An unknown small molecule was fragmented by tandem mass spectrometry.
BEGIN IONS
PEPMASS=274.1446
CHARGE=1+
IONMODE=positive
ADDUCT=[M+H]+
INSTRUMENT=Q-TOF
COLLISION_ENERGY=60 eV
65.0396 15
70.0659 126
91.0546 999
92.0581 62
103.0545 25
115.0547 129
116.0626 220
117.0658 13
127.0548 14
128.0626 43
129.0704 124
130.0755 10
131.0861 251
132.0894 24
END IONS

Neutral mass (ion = [M+H]+): 274.1446 - 1.0073 = 273.1373 Da.
14 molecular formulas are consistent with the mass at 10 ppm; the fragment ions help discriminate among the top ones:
C16H19NO3 +3.0 ppm, 88%
C14H21F2NS +3.8 ppm, 73%
C14H16FN5 -6.0 ppm, 88%
C10H20N5O2P +6.8 ppm, 76%
C9H16FN7O2 +8.7 ppm, 85%
No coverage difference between C16H19NO3 and C14H16FN5 was observed; formula = C16H19NO3 (+3.0 ppm, RDBE 8).
Breaking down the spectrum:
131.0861 C10H11+, loss of C6H9NO3
116.0626 C9H8+, loss of C7H12NO3
115.0547 C9H7+, loss of C7H13NO3
91.0546 C7H7+, loss of C9H13NO3; benzyl/tropylium
70.0659 C4H8N+, loss of C12H12O3; pyrrolinium (proline/pyrrolidine immonium)
Bond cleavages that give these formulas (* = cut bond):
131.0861 *C1CCc2ccccc2C1
116.0626 *CCc1ccccc1C*
115.0547 *CCc1ccccc1C*
70.0659 *C1CCCN1*
Taken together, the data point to (2S)-1-(1,2,3,4-tetrahydronaphthalene-2-carbonyl)pyrrolidine-2-carboxylic acid (C16H19NO3; c12ccccc1CC(C(=O)N1CCCC1C(=O)O)CC2).
